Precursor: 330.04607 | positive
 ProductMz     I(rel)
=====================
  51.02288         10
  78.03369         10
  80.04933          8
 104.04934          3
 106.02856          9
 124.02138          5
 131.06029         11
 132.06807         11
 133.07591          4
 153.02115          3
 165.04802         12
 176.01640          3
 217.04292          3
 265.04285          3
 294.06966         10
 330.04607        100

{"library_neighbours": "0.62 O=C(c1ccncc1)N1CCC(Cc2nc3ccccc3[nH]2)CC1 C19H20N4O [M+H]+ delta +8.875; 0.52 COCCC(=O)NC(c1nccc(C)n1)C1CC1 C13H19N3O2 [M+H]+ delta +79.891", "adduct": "[M+H]+", "neutral_mass": "329.0390", "formula": "C16H12ClN3OS", "fragments": "294.06966 C16H12N3OS+; 106.02856 C6H4NO+; 78.03369 C5H4N+", "smiles": "c1cc(Nc2nc(C)c(C(=O)c3ccncc3)s2)ccc1Cl", "instrument": "Orbitrap ID-X, MSn scans merged into one pseudo-MS2", "collision_energy": "merged NCE 20/40/60"}
